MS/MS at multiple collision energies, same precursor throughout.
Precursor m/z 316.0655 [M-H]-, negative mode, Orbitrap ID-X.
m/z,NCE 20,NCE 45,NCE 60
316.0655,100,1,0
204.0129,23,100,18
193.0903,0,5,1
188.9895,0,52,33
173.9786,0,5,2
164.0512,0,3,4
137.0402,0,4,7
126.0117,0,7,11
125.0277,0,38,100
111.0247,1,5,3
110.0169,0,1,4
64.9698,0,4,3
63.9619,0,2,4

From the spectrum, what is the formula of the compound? C13H16FNO5S. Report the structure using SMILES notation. COc1ccc(S(=O)(=O)NC2CCC(C(=O)O)C2)cc1F.
